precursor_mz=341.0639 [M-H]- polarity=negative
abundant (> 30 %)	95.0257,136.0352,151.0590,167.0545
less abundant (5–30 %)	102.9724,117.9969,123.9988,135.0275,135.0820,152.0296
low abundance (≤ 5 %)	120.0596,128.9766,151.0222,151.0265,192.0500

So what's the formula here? C14H18N2O4S2
Give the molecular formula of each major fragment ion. 167.0545 C9H11OS-, 152.0296 C8H8OS-, 151.0590 C9H11S-, 136.0352 C8H8S-, 135.0275 C8H7S-, 123.9988 C6H4OS-, 95.0257 C4H3N2O-
Does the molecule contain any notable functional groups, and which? sulfone, benzene ring
What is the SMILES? CC(C)c1ccc(S(=O)Cc2nc(CS(C)(=O)=O)no2)cc1
Assigned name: 3-(methanesulfonylmethyl)-5-{[4-(propan-2-yl)benzenesulfinyl]methyl}-1,2,4-oxadiazole
Instrument: Bruker timsTOF Pro 2
Which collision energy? 40 eV
CCS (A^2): 184.0
